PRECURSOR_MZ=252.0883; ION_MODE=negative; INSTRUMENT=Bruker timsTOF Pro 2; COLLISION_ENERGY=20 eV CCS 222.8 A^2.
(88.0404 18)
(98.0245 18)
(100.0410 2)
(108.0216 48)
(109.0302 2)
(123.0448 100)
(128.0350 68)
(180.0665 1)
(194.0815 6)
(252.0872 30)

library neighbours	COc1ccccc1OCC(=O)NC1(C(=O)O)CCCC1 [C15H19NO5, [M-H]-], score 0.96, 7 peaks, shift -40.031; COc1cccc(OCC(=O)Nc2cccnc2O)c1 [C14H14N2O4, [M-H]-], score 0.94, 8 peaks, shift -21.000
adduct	[M-H]-
formula	C12H15NO5
fragments	194.0815 C10H12NO3-; 128.0350 C5H6NO3-; 123.0448 C7H7O2-; 108.0216 C6H4O2-; 98.0245 C4H4NO2-; 88.0404 C3H6NO2-
smiles	COc1ccccc1OCC(=O)NC(C)C(=O)O
name	2-[2-(2-methoxyphenoxy)acetamido]propanoic acid
